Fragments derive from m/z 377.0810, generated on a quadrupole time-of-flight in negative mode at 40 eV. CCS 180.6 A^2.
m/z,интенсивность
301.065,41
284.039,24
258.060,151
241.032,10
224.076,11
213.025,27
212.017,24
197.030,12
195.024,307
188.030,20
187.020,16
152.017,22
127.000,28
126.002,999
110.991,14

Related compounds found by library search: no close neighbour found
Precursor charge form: [M+HCOO]-
Formula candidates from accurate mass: C16H16N2O4S (-0.8 ppm), C19H12F4O (+1.1 ppm), C7H15F3N8S2 (+4.5 ppm), C8H15ClF2N6O4 (+5.0 ppm), C19H12N2O4 (+9.3 ppm); 89 CHNOPSFCl formulas within 10 ppm
Based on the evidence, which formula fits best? C16H16N2O4S
Which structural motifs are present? amide; alcohol; benzene ring; thiophene
Tentative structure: NC(=O)c1ccc(C(=O)N2CCOc3ccccc3C2CO)s1
What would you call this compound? 5-[5-(hydroxymethyl)-2,3,4,5-tetrahydro-1,4-benzoxazepine-4-carbonyl]thiophene-2-carboxamide
